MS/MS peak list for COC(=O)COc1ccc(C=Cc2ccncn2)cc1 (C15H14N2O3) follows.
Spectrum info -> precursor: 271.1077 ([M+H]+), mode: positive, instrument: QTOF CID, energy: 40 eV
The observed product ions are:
- 169.077 | 100,
- 198.079 | 52,
- 143.073 | 35,
- 197.072 | 30,
- 117.058 | 6,
- 181.077 | 4,
- 211.087 | 4,
- 142.066 | 4
Collision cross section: 170.3
